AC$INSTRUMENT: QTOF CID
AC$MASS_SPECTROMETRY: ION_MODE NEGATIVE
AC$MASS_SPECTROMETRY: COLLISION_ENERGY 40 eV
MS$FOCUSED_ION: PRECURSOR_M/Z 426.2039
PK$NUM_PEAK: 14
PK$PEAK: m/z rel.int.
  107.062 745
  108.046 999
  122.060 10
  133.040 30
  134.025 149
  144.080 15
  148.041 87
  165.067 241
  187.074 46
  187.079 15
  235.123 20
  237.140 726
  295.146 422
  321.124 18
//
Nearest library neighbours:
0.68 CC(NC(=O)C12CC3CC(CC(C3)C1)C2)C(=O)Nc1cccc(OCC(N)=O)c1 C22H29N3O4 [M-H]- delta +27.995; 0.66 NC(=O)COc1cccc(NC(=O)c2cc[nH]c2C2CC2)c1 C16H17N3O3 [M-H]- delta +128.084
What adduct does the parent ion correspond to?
[M+HCOO]-
Mass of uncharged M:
381.2052
From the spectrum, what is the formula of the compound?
C22H27N3O3
What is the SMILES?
CCCNC(=O)Nc1cccc(OCC(=O)NC2CCCc3ccccc32)c1
